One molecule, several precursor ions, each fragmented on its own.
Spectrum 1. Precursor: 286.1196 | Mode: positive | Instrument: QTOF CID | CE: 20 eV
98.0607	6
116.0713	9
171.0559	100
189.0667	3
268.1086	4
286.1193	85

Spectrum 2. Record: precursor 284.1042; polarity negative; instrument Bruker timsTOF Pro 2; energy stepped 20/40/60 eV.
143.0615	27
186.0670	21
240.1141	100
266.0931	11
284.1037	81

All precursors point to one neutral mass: 285.1123 from 286.1196 as [M+H]+, 285.1115 from 284.1042 as [M-H]-.
Molecular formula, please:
C15H15N3O3
Main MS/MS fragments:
from the [M-H]- precursor, 266.0931 C15H12N3O2-; 240.1141 C14H14N3O-; 186.0670 C10H8N3O-; 143.0615 C9H7N2-
Any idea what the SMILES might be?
c1(C(=O)N2CCC(C(=O)O)C2)cc(-c2ccccc2)[nH]n1
